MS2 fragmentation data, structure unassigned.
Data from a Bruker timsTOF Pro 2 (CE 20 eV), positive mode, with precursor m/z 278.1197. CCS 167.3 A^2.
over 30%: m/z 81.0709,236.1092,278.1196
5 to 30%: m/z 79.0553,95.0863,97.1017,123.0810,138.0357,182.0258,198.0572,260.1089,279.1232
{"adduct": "[M+H]+", "formula": "C15H16FNO3", "name": "3-[2-(cyclohex-1-en-1-yl)acetamido]-4-fluorobenzoic acid", "smiles": "C1C=C(CC(=O)Nc2cc(C(=O)O)ccc2F)CCC1"}
